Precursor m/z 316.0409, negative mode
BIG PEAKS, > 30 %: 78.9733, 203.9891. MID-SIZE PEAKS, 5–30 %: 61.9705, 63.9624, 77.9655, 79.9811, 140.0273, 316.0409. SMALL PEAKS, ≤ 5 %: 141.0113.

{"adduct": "[M-H]-", "neutral_mass": "317.0489", "candidate_formulas": "C11H18ClF2NOS2 (-1.5 ppm), C14H8F5NO2 (+2.1 ppm), C13H16ClNO4S (-2.1 ppm), C8H10F3N3O7 (+3.4 ppm); 37 CHNOPSFCl formulas within 5 ppm", "formula": "C13H16ClNO4S", "fragments": "203.9891 C7H7ClNO2S-, 79.9811 H2NO2S-, 78.9733 HNO2S-, 77.9655 NO2S-, 63.9624 O2S-, 61.9705 NOS-", "smiles": "Cc1cc(Cl)ccc1S(=O)(=O)NCC1(C(=O)O)CCC1", "instrument": "Orbitrap ID-X, MSn scans merged into one pseudo-MS2", "collision_energy": "NCE 20/30/40/60 merged"}
